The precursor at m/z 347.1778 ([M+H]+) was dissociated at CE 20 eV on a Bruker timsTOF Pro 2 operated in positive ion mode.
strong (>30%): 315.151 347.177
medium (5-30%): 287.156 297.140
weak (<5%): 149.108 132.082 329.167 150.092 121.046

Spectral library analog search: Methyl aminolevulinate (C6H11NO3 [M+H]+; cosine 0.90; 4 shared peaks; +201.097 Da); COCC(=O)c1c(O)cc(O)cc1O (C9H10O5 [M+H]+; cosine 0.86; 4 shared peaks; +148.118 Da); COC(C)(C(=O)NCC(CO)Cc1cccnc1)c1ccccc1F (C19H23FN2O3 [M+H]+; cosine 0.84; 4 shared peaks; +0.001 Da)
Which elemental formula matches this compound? C19H23FN2O3
Determine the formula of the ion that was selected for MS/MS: C19H24FN2O3+
Main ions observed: 315.151 C18H20FN2O2+, 297.140 C18H18FN2O+, 287.156 C17H20FN2O+
What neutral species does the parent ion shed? CH4O (methanol) to 315.151
Annotated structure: c1ccc(C(C)(OC)C(=O)NCC(CO)Cc2ccncc2)c(F)c1
So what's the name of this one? 2-(2-fluorophenyl)-N-{3-hydroxy-2-[(pyridin-4-yl)methyl]propyl}-2-methoxypropanamide
